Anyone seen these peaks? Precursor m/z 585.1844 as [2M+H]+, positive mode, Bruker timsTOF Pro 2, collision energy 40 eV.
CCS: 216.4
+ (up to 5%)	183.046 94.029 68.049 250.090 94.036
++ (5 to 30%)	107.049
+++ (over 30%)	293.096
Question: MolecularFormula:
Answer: C14H16N2O3S
Question: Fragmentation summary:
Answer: 183.046 C9H11O2S+, 94.029 C5H4NO+, 68.049 C4H6N+
Question: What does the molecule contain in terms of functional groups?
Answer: amide; sulfone; benzene ring
Question: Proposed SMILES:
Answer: CCS(=O)(=O)c1ccc(CNC(=O)c2ccc[nH]2)cc1
Question: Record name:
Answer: N-{[4-(ethanesulfonyl)phenyl]methyl}-1H-pyrrole-2-carboxamide
